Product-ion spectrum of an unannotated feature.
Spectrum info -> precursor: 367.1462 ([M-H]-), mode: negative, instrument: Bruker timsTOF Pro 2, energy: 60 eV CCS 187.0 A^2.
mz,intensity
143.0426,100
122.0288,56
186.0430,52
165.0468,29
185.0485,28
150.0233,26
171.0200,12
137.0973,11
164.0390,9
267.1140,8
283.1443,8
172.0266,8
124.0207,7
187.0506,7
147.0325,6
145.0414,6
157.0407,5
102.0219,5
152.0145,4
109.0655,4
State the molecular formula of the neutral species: C18H22F2N2O4. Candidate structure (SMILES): CC(=O)Nc1cc(NC(=O)CC2(CC(=O)O)CCCCC2)c(F)cc1F. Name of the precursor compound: 2-(1-{[(5-acetamido-2,4-difluorophenyl)carbamoyl]methyl}cyclohexyl)acetic acid.
